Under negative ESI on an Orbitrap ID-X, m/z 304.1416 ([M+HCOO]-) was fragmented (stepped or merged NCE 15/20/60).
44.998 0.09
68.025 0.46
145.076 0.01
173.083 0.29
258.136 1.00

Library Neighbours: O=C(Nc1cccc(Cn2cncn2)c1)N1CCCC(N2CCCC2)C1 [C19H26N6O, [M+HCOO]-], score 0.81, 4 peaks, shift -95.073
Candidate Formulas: C13H17N5O (+0.3 ppm), C13H25NS2 (+2.1 ppm), C10H18FN5O2 (-4.1 ppm)
Formula: C13H17N5O
Fragments: 258.136 C13H16N5O-, 173.083 C9H9N4-, 68.025 C2H2N3-
Smiles: c1(Cn2cncn2)cccc(NC(=O)C(C)CN)c1
